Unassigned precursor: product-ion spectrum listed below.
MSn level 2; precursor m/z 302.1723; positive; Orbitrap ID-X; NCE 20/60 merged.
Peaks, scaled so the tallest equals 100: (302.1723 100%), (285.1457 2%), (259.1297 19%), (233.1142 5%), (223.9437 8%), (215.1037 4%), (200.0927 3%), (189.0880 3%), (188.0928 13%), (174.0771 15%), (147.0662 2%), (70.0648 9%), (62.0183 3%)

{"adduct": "[M+NH4]+", "formula": "C14H16N6O", "smiles": "Cn1ncc2c(Nc3ccccc3)nc(NCCO)nc21"}
